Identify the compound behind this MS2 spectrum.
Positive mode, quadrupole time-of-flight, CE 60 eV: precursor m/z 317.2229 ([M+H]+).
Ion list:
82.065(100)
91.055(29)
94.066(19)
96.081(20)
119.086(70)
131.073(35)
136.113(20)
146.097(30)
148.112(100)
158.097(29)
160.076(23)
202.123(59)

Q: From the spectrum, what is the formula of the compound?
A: C19H28N2O2
Q: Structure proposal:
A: Cc1cc(C)c(N2CCC(N3CCC(O)C(C)C3)C2=O)c(C)c1
Q: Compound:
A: 3-(4-hydroxy-3-methylpiperidin-1-yl)-1-(2,4,6-trimethylphenyl)pyrrolidin-2-one
